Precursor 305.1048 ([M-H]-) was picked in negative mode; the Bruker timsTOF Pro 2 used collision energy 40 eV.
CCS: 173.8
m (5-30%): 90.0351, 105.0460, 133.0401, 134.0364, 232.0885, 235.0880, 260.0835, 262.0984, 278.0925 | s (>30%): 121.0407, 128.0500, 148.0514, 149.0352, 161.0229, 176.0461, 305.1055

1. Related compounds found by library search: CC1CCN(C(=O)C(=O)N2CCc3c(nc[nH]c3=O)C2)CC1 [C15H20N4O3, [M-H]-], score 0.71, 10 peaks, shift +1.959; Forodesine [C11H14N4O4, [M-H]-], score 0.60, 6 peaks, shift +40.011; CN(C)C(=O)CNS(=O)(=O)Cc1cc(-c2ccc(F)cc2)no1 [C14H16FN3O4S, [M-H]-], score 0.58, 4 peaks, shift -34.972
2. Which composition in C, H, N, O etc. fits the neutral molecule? C17H14N4O2
3. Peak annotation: 176.0461 C8H6N3O2-, 148.0514 C7H6N3O-, 121.0407 C6H5N2O-
4. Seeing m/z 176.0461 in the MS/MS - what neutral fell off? C9H7N
5. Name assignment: 7-(isoquinoline-4-carbonyl)-3H,4H,5H,6H,7H,8H-pyrido[3,4-d]pyrimidin-4-one
6. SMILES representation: O=C(c1cncc2ccccc12)N1CCc2c(nc[nH]c2=O)C1
